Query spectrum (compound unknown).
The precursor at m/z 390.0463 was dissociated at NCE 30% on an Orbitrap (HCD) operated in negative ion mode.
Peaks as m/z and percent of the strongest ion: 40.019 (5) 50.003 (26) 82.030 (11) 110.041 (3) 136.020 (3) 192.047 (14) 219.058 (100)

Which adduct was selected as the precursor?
[M-H]-
Q: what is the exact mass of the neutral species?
391.0535
Determine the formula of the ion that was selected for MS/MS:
C18H11ClF2N3O3-
Label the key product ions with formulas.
219.058 C11H8FN2O2-, 136.020 C7H3FNO-, 110.041 C6H5FN-
Peak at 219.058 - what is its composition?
C11H8FN2O2-
Precursor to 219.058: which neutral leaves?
C7H3ClFNO
What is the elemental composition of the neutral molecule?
C18H12ClF2N3O3
Index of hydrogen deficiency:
13
Functional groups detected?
amide; methoxy; benzene ring; aryl fluoride; aryl chloride
Enter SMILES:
c1cc(NC(=O)c2nn(-c3ccc(F)cc3)c(=O)cc2OC)cc(Cl)c1F
